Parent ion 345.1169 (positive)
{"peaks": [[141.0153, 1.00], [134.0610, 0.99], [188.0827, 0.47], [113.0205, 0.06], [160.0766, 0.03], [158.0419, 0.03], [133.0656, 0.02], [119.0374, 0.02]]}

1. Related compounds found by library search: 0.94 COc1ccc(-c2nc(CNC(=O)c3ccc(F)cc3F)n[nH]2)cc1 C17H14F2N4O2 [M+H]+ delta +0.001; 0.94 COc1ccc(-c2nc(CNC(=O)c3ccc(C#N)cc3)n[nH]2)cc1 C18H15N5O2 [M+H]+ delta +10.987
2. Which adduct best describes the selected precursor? [M+H]+
3. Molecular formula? C17H14F2N4O2
4. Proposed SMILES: COc1ccc(-c2nc(CNC(=O)c3c(F)cccc3F)n[nH]2)cc1
5. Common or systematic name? 2,6-difluoro-N-{[5-(4-methoxyphenyl)-1H-1,2,4-triazol-3-yl]methyl}benzamide
6. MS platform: Bruker timsTOF Pro 2
7. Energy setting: 40 eV
8. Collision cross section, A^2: 180.1
